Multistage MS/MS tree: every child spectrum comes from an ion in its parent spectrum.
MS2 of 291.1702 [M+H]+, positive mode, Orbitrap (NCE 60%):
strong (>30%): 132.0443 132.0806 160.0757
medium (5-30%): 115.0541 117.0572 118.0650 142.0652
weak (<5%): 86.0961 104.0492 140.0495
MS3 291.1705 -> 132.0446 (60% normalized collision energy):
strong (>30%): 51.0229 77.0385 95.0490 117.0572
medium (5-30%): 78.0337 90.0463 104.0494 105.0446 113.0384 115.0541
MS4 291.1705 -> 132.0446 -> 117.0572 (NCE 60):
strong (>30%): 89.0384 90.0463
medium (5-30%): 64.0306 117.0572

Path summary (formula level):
C16H23N2O3+ -(C8H17NO2)-> C8H6NO+
{"formula": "C16H22N2O3", "smiles": "CCC(C)C(NC(=O)N1CCCc2ccccc21)C(=O)O"}
